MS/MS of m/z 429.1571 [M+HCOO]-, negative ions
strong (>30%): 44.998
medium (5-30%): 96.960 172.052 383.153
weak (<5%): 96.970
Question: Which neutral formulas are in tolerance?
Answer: C23H20N4O2 (+0.7 ppm), C17H26Cl2N6 (-1.8 ppm), C16H17FN10O (+4.7 ppm); 52 CHNOPSFCl formulas within 5 ppm
Question: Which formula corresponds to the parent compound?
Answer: C23H20N4O2
Question: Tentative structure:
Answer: O=C(NCCCn1nc(-c2ccncc2)ccc1=O)c1ccc2ccccc2c1
Question: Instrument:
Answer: Orbitrap ID-X
Question: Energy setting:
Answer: 20% (normalized)
